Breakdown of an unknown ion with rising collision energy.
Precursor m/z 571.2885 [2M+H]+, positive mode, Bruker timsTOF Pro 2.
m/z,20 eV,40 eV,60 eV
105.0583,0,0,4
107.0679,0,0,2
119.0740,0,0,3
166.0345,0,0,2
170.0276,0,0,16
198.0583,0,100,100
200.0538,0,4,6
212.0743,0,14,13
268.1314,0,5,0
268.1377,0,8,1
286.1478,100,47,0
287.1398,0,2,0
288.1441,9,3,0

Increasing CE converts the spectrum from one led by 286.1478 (C14H24NO3S+) to one led by 198.0583 (C9H12NO2S+).
FRAGMENTS: 286.1478 C14H24NO3S+, 212.0743 C10H14NO2S+, 198.0583 C9H12NO2S+, 170.0276 C7H8NO2S+
FORMULA: C14H23NO3S
SMILES: CCS(=O)(=O)c1ccc(NCC(O)C(C)(C)C)cc1
